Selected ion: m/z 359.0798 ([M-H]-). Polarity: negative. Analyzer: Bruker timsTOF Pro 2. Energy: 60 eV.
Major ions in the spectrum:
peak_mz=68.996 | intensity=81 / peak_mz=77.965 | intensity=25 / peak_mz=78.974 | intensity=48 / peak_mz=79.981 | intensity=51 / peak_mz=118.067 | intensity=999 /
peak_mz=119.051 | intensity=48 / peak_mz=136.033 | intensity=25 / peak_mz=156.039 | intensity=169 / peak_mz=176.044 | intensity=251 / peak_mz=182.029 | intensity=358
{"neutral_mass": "360.0868", "formula": "C14H15F3N4O2S", "precursor_ion": "C14H14F3N4O2S-", "fragments": "182.029 C8H8NO2S-; 176.044 C6H5F3N3-; 68.996 CF3-", "smiles": "CC(c1ccc(S(N)(=O)=O)cc1)N(C)c1nccc(C(F)(F)F)n1"}
